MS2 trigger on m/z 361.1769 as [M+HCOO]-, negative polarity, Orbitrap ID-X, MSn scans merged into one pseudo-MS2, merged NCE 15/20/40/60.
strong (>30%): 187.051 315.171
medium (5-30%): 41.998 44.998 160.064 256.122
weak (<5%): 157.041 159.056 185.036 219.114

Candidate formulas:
C18H24N2O3 (0.0 ppm), C16H26F2N2S (+0.7 ppm), C14H28F3O2P (+2.5 ppm), C15H25FN2O4 (-3.6 ppm); 14 CHNOPSFCl formulas within 5 ppm
Provide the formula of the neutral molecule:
C18H24N2O3
Which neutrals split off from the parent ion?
CH2O2 (formic acid from the adduct) to 315.171
Record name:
N-[1-(2-METHOXYETHYL)-2-OXO-1,2,3,4-TETRAHYDROQUINOLIN-6-YL]CYCLOPENTANECARBOXAMIDE
Q: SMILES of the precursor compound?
COCCN1C(=O)CCc2cc(NC(=O)C3CCCC3)ccc21
